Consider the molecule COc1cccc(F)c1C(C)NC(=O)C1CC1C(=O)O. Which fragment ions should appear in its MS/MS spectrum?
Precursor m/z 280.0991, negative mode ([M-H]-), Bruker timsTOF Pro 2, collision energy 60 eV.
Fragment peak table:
Peak	peak_mz	rel. int.	Annotation
1	75.025	999
2	95.031	457	C6H4F-
3	137.040	195	C8H6FO-
4	111.025	158
5	117.037	117
6	145.028	76
7	67.020	39
8	145.032	35
9	66.038	31
